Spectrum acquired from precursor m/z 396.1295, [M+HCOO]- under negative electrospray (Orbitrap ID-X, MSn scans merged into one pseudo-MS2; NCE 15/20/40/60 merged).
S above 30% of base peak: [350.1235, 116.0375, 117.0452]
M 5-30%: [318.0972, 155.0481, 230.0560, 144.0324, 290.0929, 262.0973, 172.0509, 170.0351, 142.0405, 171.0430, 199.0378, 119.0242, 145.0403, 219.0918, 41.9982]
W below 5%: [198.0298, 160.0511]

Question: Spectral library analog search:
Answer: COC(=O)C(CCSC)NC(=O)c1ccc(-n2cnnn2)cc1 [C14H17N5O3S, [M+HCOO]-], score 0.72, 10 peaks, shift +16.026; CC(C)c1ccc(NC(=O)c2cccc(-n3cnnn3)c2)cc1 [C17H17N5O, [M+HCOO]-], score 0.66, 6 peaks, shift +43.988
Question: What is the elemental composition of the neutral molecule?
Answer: C18H17N5O3
Question: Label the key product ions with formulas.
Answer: 350.1235 C18H16N5O3-; 41.9982 CNO-
Question: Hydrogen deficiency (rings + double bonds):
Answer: 13
Question: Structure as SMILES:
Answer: c1ccc(C(=O)NC(Cc2ccccc2)C(=O)OC)cc1-n1cnnn1
